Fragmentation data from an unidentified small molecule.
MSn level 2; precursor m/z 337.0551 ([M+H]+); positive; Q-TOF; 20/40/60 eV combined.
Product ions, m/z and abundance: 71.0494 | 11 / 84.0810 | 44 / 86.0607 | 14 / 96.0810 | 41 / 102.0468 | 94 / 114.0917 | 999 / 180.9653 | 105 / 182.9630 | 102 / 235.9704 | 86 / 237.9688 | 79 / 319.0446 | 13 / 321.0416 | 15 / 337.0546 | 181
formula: C15H17BrN2O2
groups: alcohol, tertiary amine, benzene ring, piperidine, aryl bromide
smiles: C1CCN(Cc2ncc(-c3ccccc3Br)o2)CC1O
